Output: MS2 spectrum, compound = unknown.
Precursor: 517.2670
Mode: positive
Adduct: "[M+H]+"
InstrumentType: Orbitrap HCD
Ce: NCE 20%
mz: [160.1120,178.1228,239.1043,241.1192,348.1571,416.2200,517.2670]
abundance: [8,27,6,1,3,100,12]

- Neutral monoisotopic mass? 516.2600
- What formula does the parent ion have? C29H36F3N2O3+
- MS2 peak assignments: 416.2200 C25H29F3NO+, 348.1571 C20H21F3NO+, 239.1043 C14H14F3+, 178.1228 C11H16NO+, 160.1120 C11H14N+
- Which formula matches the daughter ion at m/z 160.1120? C11H14N+
- Neutral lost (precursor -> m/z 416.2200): C4H7NO2
- What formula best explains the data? C29H35F3N2O3
- How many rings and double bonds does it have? 12
- Compound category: Benzenoids > Benzene and substituted derivatives > Trifluoromethylbenzenes
- Substructures: carboxylic acid, tertiary amine, benzene ring, trifluoromethyl
- What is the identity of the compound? Siponimod
- Structure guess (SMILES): CCc1cc(C(C)=NOCc2ccc(C3CCCCC3)c(C(F)(F)F)c2)ccc1CN1CC(C(=O)O)C1
